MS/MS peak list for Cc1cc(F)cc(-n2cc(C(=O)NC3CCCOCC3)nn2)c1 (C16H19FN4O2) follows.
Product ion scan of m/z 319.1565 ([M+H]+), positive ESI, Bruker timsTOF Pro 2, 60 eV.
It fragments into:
high, above 30% of base peak at m/z 101.0389, 135.0484, 148.0564, 176.0512.
mid, 5-30% at m/z 75.0231, 77.0385, 79.0543, 81.0700, 83.0292, 109.0451, 111.0483, 121.0454, 123.0604, 128.0494, 138.0718, 150.0634.
CCS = 179.4
